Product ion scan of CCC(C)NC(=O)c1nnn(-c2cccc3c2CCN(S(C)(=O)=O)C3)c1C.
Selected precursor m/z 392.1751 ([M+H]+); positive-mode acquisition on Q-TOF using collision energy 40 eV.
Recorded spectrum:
#Mass	RA
184.0762	100
158.0958	86
144.0815	84
185.1019	83
251.0854	62
184.0988	42
213.1031	41
228.1139	38
201.1028	37
211.0873	33
157.0888	32
183.0919	21
156.0810	17
200.1196	17
171.0925	15
291.0807	14
143.0733	14
200.0946	14
173.1072	12
266.0962	11
